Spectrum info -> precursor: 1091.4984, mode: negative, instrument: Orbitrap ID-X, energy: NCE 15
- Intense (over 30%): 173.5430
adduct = [M+HCOO]-
formula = C58H66N10O9
